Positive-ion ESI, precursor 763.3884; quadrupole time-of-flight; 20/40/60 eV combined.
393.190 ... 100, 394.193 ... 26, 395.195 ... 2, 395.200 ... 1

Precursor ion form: [2M+Na]+. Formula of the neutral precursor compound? C20H26N4O3. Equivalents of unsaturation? 10.
